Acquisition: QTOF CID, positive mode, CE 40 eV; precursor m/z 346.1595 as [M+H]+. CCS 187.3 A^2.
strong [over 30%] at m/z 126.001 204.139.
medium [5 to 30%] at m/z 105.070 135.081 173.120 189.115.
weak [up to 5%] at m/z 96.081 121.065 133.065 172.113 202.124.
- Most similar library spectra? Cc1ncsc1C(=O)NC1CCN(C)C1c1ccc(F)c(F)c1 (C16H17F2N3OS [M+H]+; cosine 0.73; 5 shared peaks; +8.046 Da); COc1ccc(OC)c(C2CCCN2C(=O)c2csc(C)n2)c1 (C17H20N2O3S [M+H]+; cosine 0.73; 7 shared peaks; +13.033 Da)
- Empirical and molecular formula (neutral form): C18H23N3O2S
- Which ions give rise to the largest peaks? 204.139 C13H18NO+, 135.081 C9H11O+, 126.001 C5H4NOS+
- Assigned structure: COc1ccc(C(CN2CCCC2)NC(=O)c2csnc2C)cc1
